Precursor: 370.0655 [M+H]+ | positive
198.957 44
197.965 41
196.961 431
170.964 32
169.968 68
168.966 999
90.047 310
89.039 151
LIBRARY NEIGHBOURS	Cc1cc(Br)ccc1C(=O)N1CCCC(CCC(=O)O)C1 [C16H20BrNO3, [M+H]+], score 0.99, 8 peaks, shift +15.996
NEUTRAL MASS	369.0576
FORMULA	C16H20BrNO4
FRAGMENTS	196.961 C8H6BrO+, 168.966 C7H6Br+, 90.047 C7H6+, 89.039 C7H5+
SMILES	Cc1ccc(C(=O)N(CCC(=O)O)C2CCOCC2)cc1Br
INSTRUMENT	Bruker timsTOF Pro 2
COLLISION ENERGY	60 eV
CCS	175.8
